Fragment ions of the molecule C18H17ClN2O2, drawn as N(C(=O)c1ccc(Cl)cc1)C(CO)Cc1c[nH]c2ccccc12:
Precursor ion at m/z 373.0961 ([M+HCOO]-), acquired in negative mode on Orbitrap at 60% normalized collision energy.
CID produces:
moz: 41.9981 I: 100 annotation: CNO-;
moz: 44.9977 I: 25;
moz: 116.0500 I: 5 annotation: C8H6N-;
moz: 130.0657 I: 3 annotation: C9H8N-;
moz: 153.0578 I: 4 annotation: C11H7N-;
moz: 154.0059 I: 38 annotation: C7H5ClNO-;
moz: 154.0656 I: 27 annotation: C11H8N-
